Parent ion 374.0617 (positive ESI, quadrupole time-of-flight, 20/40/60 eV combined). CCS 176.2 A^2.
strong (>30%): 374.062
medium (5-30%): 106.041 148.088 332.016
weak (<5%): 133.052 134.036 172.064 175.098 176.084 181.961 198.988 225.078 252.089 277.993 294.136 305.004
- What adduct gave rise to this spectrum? [M+H]+
- Determine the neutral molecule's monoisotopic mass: 373.0538
- Give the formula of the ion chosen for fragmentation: C16H17BrN5O+
- Assign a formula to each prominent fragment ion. 332.016 C13H11BrN5O+; 294.136 C16H16N5O+; 106.041 C5H4N3+
- Note: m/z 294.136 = C16H16N5O+
- Losses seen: C3H6 (propene) to 332.016; BrH (hydrogen bromide) to 294.136
- Give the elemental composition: C16H16BrN5O
- RDBE: 11
- Substructure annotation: aniline nitrogen, benzene ring, pyrazole, pyrimidine, aryl bromide
- Output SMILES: CCCn1cc(Nc2cc(Oc3ccccc3Br)ncn2)cn1
- So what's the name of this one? 6-(2-bromophenoxy)-N-(1-propyl-1H-pyrazol-4-yl)pyrimidin-4-amine
